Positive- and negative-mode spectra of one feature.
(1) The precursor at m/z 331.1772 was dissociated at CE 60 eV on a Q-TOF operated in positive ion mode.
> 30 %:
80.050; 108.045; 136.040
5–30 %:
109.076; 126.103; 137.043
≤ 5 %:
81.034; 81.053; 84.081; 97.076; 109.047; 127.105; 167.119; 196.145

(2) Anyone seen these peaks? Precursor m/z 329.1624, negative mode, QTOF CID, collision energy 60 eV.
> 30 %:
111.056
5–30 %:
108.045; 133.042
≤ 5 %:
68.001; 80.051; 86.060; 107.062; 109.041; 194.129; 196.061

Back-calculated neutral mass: 330.1699 from 331.1772 as [M+H]+, 330.1697 from 329.1624 as [M-H]-.
Q: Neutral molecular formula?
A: C17H22N4O3
Q: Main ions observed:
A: from the [M-H]- precursor, 194.129 C10H16N3O-; 133.042 C7H5N2O-; 111.056 C5H7N2O-; 108.045 C6H6NO-; 68.001 C2N2O-
Q: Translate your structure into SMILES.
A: Cc1ccc(C(=O)N2CCCC(c3noc(C(C)C)n3)C2)c(=O)[nH]1
